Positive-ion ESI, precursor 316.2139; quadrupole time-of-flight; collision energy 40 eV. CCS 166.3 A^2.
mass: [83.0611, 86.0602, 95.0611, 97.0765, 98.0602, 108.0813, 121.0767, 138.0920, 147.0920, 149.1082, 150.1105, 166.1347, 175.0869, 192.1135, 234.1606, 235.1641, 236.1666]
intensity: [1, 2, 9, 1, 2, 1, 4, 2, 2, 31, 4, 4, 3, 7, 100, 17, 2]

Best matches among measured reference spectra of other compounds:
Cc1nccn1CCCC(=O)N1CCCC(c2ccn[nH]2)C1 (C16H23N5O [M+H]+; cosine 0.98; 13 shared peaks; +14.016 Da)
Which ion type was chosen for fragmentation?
[M+H]+
Elemental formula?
C17H25N5O
Structure, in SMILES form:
c1cn(CCCC(=O)N2CCCC(c3cc(C)[nH]n3)C2)c(C)n1
